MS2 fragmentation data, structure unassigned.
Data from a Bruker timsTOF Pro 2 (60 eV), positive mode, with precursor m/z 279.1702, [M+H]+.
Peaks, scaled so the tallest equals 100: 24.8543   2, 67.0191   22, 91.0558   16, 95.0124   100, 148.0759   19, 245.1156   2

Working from [M+H]+: M = 279.1702 - 1.0073 = 278.1629 Da.
Accurate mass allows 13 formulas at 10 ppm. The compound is C15H22N2O3 (-0.4 ppm, 6 rings plus double bonds).
Can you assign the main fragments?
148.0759 C9H10NO+, loss of C6H13NO2
95.0124 C5H3O2+, loss of C10H20N2O
91.0558 C7H7+, loss of C8H16N2O3
67.0191 C4H3O+, loss of C11H20N2O2
Substructures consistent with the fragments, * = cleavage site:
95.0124 *C(=O)c1ccco1
67.0191 *c1ccco1
Annotation: COC1CC(CN2CCCC2)N(C(=O)c2ccco2)C1, C15H22N2O3
